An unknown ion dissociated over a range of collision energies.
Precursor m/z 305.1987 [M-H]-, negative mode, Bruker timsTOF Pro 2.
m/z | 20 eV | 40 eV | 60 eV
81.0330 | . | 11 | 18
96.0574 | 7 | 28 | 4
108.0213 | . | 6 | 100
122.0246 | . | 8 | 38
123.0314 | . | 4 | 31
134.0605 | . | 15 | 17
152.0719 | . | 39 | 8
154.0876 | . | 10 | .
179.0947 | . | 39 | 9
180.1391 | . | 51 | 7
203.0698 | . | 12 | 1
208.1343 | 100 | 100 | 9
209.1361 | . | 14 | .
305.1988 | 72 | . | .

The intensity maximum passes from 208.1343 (C12H18NO2-) at low energy to 108.0213 (C4H2N3O-) at high energy.
1. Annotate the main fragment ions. 208.1343 C12H18NO2-, 203.0698 C10H9N3O2-, 180.1391 C11H18NO-, 179.0947 C8H11N4O-, 152.0719 C8H10NO2-, 134.0605 C8H8NO-, 108.0213 C4H2N3O-, 96.0574 C4H6N3-
2. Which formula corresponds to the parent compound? C16H26N4O2
3. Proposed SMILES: Cn1cc(NC(=O)C2(CC(=O)NC(C)(C)C)CCCC2)cn1
